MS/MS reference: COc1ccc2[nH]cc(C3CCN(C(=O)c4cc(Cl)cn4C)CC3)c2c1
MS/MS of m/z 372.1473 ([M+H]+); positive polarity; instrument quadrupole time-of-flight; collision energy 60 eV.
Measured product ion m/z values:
mass=78.0342;height=28 = C5H4N+
mass=86.9998;height=27
mass=114.0111;height=41 = C5H5ClN+
mass=130.0654;height=5 = C9H8N+
mass=142.0061;height=100 = C6H5ClNO+
mass=145.0525;height=2 = C6H10ClN2+
mass=158.0610;height=13 = C10H8NO+
mass=160.0766;height=9 = C10H10NO+
mass=173.0841;height=20 = C8H14ClN2+
mass=186.0926;height=4 = C12H12NO+
Collision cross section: 194.2
